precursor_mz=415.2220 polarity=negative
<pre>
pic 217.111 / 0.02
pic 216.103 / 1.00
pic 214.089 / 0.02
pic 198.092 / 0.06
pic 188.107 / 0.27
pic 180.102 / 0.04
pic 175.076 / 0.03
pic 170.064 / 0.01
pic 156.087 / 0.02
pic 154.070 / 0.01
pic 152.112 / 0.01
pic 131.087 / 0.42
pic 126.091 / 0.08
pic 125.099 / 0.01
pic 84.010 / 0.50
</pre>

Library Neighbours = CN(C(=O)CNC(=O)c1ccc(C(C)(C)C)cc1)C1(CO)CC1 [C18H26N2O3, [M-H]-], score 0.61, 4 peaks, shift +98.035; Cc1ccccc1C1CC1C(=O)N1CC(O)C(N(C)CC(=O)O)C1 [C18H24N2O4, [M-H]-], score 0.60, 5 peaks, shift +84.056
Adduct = [M+HCOO]-
Formula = C22H30N2O3
Fragments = 216.103 C13H14NO2-, 188.107 C12H14NO-, 131.087 C10H11-, 126.091 C7H12NO-, 84.010 C3H2NO2-
Rdbe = 9
Smiles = O=C(CCC1CCC1)NC1CN(C(=O)c2cccc3c2CCCC3)CC1O
Instrument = Bruker timsTOF Pro 2
Collision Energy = 60 eV
Ccs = 207.0
